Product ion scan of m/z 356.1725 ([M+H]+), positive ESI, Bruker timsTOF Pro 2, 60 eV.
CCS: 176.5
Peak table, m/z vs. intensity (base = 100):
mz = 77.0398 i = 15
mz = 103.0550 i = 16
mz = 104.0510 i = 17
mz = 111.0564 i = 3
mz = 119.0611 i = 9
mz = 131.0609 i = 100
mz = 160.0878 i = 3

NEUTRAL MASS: 355.1644
FORMULA: C18H21N5O3
SMILES: CN(C(=O)Cn1cc2ccccc2n1)C1COCC1Oc1cnn(C)c1
